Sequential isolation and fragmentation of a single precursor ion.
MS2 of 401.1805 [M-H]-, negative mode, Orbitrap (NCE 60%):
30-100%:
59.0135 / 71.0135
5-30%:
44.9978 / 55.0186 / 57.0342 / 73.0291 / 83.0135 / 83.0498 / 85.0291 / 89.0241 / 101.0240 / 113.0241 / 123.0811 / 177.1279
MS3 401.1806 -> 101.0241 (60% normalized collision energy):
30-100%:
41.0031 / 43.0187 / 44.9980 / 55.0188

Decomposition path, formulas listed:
C19H29O9- -(C15H24O6)-> C4H5O3-
Question: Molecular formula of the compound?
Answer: C19H30O9
Question: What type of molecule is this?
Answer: Fatty acyl glycosides
Question: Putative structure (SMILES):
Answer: CC(CCC1C(C(=O)O)=CC(=O)CC1(C)C)OC1OC(CO)C(O)C(O)C1O
